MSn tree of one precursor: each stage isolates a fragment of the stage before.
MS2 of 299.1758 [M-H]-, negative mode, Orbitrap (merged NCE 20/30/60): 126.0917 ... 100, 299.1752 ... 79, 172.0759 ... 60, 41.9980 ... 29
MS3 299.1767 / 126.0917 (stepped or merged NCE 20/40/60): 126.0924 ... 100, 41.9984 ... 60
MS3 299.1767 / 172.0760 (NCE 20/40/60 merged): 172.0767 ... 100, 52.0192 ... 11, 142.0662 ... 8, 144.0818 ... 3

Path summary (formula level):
C18H23N2O2-, minus C11H11NO gives C7H12NO-
C18H23N2O2-, minus C7H13NO gives C11H10NO-
FORMULA	C18H24N2O2
SMILES	C1CCC(C(=O)NC2CC(=O)N(c3ccc(C)cc3)C2)CC1
